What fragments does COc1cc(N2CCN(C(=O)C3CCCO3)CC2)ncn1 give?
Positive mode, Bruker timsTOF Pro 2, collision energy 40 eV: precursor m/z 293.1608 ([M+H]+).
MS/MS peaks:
strong (>30%): 195.125
medium (5-30%): 70.066 98.061 138.066 142.089 152.082 168.101 196.141 196.154 293.165
weak (<5%): 111.056
Collision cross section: 162.6
